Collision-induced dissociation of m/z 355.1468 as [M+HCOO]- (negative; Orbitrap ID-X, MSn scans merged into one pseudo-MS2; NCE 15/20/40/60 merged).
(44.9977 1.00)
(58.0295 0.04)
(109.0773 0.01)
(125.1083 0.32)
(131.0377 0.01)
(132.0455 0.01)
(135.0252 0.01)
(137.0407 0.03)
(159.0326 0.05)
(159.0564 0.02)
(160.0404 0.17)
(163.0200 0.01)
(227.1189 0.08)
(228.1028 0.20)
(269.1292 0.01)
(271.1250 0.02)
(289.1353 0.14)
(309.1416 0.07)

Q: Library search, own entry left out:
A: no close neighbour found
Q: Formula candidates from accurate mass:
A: C21H23Cl (-0.7 ppm), C12H27N2O3PS (+1.9 ppm), C16H20F2N2O2 (-2.2 ppm), C9H17F3N8O (+2.8 ppm), C11H23FN4O3S (+3.6 ppm); 14 CHNOPSFCl formulas within 5 ppm
Q: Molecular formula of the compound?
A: C16H20F2N2O2
Q: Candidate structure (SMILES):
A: CC(=O)NC(CC(=O)NC1CCCC1)c1c(F)cccc1F
